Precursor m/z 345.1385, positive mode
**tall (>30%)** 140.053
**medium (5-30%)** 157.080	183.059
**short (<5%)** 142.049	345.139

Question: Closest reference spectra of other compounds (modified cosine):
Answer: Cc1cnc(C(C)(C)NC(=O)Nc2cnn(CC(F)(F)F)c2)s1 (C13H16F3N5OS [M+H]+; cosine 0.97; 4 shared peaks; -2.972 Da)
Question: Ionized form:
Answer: [M+H]+
Question: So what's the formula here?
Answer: C17H20N4O2S
Question: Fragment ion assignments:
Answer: 183.059 C8H11N2OS+; 157.080 C7H13N2S+; 140.053 C7H10NS+
Question: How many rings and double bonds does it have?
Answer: 10
Question: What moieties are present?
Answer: nitrile, urea, benzene ring, thiazole
Question: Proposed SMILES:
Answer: Cc1cnc(C(C)(C)NC(=O)NCCOc2ccc(C#N)cc2)s1
Question: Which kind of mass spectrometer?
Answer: Bruker timsTOF Pro 2
Question: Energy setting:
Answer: 20 eV
Question: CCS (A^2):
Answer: 174.9
